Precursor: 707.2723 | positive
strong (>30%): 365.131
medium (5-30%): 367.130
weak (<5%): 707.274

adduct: [2M+Na]+
formula: C16H23FN2O3S
instrument: Bruker timsTOF Pro 2
collision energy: 20 eV
ccs: 247.3
